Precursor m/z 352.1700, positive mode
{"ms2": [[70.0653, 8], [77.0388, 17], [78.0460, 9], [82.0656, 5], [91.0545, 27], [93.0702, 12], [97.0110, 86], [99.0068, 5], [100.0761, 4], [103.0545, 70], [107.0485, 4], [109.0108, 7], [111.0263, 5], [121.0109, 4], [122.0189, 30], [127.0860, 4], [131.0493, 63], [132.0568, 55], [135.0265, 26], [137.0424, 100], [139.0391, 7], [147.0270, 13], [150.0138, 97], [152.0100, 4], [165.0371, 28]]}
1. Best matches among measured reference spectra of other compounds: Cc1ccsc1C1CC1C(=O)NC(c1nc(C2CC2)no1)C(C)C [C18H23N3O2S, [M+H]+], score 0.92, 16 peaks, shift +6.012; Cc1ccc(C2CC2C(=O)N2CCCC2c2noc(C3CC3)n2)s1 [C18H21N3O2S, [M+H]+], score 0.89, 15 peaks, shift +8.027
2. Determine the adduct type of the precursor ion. [M+H]+
3. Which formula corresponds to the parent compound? C17H25N3O3S
4. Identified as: 2-[methyl({4-[2-(3-methylthiophen-2-yl)cyclopropanecarbonyl]morpholin-2-yl}methyl)amino]acetamide
5. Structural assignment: Cc1ccsc1C1CC1C(=O)N1CCOC(CN(C)CC(N)=O)C1
6. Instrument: Bruker timsTOF Pro 2
7. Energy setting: 60 eV
8. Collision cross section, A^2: 181.6
